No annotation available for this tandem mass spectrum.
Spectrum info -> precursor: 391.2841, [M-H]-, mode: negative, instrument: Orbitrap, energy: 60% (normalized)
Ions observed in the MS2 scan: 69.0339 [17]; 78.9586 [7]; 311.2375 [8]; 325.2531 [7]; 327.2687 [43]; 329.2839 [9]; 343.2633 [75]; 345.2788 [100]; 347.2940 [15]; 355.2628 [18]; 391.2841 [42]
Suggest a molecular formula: C24H40O4. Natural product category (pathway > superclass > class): Terpenoids; Steroids; Cholane steroids. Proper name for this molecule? Deoxycholic acid. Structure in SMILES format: CC(CCC(=O)O)C1CCC2C3CCC4CC(O)CCC4(C)C3CC(O)C12C.
